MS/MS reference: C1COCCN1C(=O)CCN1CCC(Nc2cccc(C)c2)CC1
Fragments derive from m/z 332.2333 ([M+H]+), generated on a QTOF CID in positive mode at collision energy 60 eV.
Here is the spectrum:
mz,intensity,formula
160.112,999,C11H14N+
145.089,869,C10H11N+
114.055,792,C5H8NO2+
142.087,631,C7H12NO2+
70.029,453,C3H4NO+
144.081,417,C10H10N+
132.081,382,C9H10N+
131.073,319,C9H9N+
130.066,306,C9H8N+
108.081,230,C7H10N+
91.054,182,C7H7+
96.081,157,C6H10N+
114.092,110,C6H12NO+
119.086,108,C9H11+
120.081,105,C8H10N+
158.096,99,C11H12N+
98.096,82,C6H12N+
117.058,82,C8H7N+
128.062,81,C10H8+
100.076,74,C5H10NO+
CCS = 191.7
